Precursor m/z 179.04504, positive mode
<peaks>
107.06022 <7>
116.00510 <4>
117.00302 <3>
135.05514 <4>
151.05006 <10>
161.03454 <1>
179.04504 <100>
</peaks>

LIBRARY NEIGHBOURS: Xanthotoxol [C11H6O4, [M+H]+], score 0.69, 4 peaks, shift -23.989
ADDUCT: [M+H]+
FORMULA: C8H6N2O3
FRAGMENTS: 151.05006 C7H7N2O2+; 135.05514 C7H7N2O+; 107.06022 C6H7N2+
NEUTRAL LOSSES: CO (carbon monoxide) to 151.05006; CO2 (carbon dioxide) to 135.05514
RDBE: 7
SMILES: O=C(O)c1ccc2[nH][nH]c(=O)c2c1
INSTRUMENT: Orbitrap ID-X
COLLISION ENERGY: NCE 20
